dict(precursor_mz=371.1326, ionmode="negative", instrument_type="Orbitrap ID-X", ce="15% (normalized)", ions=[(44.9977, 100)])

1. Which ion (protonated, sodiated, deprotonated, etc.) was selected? [M+HCOO]-
2. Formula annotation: C15H17F3N4O
3. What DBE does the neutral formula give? 8
4. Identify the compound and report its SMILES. CCC(=O)NCc1cn(C(C)c2ccc(C(F)(F)F)cc2)nn1
